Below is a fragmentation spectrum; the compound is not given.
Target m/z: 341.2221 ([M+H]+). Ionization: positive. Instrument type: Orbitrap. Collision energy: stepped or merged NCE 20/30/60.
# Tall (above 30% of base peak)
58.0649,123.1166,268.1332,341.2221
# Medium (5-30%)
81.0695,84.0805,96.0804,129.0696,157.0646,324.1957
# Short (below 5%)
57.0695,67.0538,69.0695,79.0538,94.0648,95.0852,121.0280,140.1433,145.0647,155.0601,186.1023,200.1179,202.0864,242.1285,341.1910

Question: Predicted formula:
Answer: C21H28N2O2
Question: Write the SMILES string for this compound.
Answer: C1C(NC(=O)COc2ccc3ccccc3c2)CC(C)(C)NC1(C)C
